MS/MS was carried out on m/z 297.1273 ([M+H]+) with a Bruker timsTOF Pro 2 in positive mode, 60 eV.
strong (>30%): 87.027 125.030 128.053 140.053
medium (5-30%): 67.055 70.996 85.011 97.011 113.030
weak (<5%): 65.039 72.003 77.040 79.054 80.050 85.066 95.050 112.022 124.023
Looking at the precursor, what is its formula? C14H21N2O3S+. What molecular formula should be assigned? C14H20N2O3S. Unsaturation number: 6. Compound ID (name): rac-(1R,3S)-3-{[2-(5-ethyl-1,3-thiazol-2-yl)ethyl]carbamoyl}cyclopentane-1-carboxylic acid. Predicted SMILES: CCc1cnc(CCNC(=O)C2CCC(C(=O)O)C2)s1.
